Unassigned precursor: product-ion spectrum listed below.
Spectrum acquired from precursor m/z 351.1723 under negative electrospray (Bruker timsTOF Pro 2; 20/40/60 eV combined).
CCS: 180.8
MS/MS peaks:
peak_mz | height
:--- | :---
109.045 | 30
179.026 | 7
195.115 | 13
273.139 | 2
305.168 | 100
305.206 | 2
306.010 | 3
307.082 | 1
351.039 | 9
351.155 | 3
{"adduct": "[M+HCOO]-", "formula": "C17H23FN2O2", "smiles": "O=C(Cc1cccc(F)c1)NC1CCCC1N1CCC(O)C1"}
